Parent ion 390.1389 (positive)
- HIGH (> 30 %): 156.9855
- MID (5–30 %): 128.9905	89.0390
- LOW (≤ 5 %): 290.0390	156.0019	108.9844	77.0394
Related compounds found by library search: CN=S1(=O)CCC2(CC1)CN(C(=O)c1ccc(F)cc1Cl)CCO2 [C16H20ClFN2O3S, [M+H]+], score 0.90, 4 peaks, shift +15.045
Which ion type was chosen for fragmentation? [M+H]+
Based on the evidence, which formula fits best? C20H21ClFN3O2
Connectivity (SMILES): CN1CCN(C(=O)c2ccc(CNC(=O)c3ccc(F)c(Cl)c3)cc2)CC1
Which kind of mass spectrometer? Bruker timsTOF Pro 2
Energy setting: 60 eV
CCS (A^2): 207.7
